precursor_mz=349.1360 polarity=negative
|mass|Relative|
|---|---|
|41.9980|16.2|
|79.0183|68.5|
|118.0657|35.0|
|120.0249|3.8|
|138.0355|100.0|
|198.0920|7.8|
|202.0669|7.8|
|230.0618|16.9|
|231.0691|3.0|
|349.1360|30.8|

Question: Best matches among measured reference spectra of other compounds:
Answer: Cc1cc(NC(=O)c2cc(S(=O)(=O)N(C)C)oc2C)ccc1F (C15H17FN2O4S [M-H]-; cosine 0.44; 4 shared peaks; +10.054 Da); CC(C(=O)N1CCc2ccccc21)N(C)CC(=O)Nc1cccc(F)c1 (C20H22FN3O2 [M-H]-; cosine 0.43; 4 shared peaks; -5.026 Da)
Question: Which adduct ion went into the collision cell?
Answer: [M-H]-
Question: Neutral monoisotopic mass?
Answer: 350.1431
Question: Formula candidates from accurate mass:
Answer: C13H21ClF2N6O (-0.2 ppm), C21H19FN2O2 (+0.6 ppm), C13H23FN4O4S (+2.5 ppm); 35 CHNOPSFCl formulas within 5 ppm
Question: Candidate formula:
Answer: C21H19FN2O2
Question: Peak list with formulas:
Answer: 230.0618 C13H9FNO2-, 202.0669 C12H9FNO-, 198.0920 C13H12NO-, 120.0249 C7H3FN-, 118.0657 C8H8N-, 79.0183 C5H3O-, 41.9980 CNO-
Question: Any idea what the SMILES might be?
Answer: O=C(NCC(c1ccco1)N1CCc2ccccc21)c1cccc(F)c1
Question: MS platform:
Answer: Orbitrap ID-X
Question: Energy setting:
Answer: 30% (normalized)
